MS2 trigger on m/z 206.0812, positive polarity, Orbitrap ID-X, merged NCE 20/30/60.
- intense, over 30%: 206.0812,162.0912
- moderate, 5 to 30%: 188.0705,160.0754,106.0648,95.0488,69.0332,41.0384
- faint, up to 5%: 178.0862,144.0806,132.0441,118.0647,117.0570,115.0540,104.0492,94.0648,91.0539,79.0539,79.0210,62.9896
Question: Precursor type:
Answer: [M+H]+
Question: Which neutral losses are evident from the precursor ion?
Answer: H2O (water) to 188.0705; CO2 (carbon dioxide) to 162.0912
Question: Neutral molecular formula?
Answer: C11H11NO3
Question: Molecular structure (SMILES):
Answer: O=C(O)c1ccc(N2CCCC2=O)cc1
